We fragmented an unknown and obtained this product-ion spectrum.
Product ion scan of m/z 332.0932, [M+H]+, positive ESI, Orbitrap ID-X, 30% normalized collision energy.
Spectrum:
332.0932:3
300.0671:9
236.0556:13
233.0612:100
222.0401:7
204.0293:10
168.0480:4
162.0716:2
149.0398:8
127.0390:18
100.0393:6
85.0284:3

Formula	C17H14FNO5
Smiles	COC(=O)C1=C(N)Oc2cc(C)oc(=O)c2C1c1ccccc1F
